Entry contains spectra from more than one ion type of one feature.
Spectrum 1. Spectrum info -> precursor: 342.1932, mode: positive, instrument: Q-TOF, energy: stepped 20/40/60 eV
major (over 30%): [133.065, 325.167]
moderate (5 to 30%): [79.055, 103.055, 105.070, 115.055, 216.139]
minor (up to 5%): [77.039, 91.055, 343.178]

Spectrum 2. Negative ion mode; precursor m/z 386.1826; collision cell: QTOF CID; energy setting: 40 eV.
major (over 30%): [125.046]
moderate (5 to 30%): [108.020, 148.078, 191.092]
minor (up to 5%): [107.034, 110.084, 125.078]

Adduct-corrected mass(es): 341.1859 from 342.1932 as [M+H]+, 341.1844 from 386.1826 as [M+HCOO]-.
Question: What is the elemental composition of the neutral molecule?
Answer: C18H23N5O2
Question: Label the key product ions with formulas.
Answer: from the [M+H]+ precursor, 325.167 C18H21N4O2+, 133.065 C9H9O+, 115.055 C9H7+, 105.070 C8H9+, 79.055 C6H7+
Question: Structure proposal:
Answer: CCc1ccccc1C(=O)N1CCC(n2cnc(C(N)=O)c2N)CC1
